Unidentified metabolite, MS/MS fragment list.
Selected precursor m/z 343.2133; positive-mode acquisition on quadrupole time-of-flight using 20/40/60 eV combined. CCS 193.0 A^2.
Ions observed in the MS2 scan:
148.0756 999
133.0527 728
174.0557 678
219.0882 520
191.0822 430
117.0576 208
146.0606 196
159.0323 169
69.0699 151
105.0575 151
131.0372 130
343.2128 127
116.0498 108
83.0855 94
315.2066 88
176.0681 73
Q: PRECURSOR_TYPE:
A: [M+H]+
Q: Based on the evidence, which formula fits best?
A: C19H26N4O2
Q: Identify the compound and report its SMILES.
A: COc1ccc(-n2cc(C(=O)NC3CCC(C)(C)CC3C)nn2)cc1
Q: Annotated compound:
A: 1-(4-methoxyphenyl)-N-(2,4,4-trimethylcyclohexyl)-1H-1,2,3-triazole-4-carboxamide
